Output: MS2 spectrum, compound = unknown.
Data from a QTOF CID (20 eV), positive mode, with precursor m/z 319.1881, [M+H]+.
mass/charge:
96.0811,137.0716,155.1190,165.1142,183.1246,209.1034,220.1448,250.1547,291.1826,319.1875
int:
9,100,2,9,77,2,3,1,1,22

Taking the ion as [M+H]+, the neutral mass is 319.1881 - 1.0073 = 318.1808 Da.
Exam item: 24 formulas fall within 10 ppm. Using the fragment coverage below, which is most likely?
C15H22N6O2 +1.3 ppm, 100%
C12H23FN6O3 -2.3 ppm, 98%
C10H23ClN10 +3.9 ppm, 99%
C13H21F3N6 +8.9 ppm, 99%
C15H27FN2O2S +9.7 ppm, 98%
Result: C15H22N6O2 explains the most MS/MS signal at +1.3 ppm, RDBE 8.
Candidate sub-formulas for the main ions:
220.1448 C12H18N3O+, loss of C3H5N3O
183.1246 C8H15N4O+, loss of C7H8N2O
165.1142 C8H13N4+, loss of C7H10N2O2
137.0716 C7H9N2O+, loss of C8H14N4O
96.0811 C6H10N+, loss of C9H13N5O2
Matched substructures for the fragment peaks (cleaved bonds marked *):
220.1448 *C1(*)CCCN(C(=O)c2cn[nH]c2C(C)C)C1
183.1246 *N1CCCC(O)(Cn2ccnn2)C1
165.1142 *N1CCCC(*)(Cn2ccnn2)C1
137.0716 *C(=O)c1cn[nH]c1C(C)C
So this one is 1-[5-(propan-2-yl)-1H-pyrazole-4-carbonyl]-3-[(1H-1,2,3-triazol-1-yl)methyl]piperidin-3-ol, C15H22N6O2, with SMILES CC(C)c1[nH]ncc1C(=O)N1CCCC(O)(Cn2ccnn2)C1.
